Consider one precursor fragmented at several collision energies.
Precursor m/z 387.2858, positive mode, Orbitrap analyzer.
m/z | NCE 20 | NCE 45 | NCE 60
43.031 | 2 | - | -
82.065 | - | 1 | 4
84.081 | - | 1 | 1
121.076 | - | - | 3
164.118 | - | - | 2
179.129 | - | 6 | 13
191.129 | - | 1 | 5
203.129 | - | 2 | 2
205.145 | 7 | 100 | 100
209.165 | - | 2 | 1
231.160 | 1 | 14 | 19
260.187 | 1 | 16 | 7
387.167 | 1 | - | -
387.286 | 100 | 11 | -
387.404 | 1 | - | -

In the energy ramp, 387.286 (C21H35N6O+) starts as the base peak and 205.145 (C11H17N4+) ends as it.
Adduct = [M+H]+
Fragments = 260.187 C14H22N5+, 231.160 C13H19N4+, 205.145 C11H17N4+, 179.129 C9H15N4+
Formula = C21H34N6O
Smiles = O=C(CN1CCN(c2cc(N3CCCC3)nc(C)n2)CC1)N1CCCCCC1
